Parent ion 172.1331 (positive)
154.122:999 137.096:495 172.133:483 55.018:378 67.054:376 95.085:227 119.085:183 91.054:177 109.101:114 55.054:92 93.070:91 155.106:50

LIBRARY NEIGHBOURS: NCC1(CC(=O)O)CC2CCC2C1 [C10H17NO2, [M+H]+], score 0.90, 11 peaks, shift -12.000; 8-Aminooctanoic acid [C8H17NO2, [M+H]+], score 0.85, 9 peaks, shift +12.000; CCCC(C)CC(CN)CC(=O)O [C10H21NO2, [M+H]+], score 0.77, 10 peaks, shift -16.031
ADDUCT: [M+H]+
FORMULA: C9H17NO2
PRECURSOR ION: C9H18NO2+
FRAGMENTS: 154.122 C9H16NO+; 137.096 C9H13O+; 119.085 C9H11+; 109.101 C8H13+; 95.085 C7H11+; 67.054 C5H7+; 55.054 C4H7+; 55.018 C3H3O+
CLASS: Organic acids and derivatives > Carboxylic acids and derivatives > Amino acids, peptides, and analogues
GROUPS: carboxylic acid; primary amine
NAME: gabapentin
SMILES: NCC1(CC(=O)O)CCCCC1
INSTRUMENT: Orbitrap ID-X, MSn scans merged into one pseudo-MS2
COLLISION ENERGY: NCE 20/30/40/60 merged
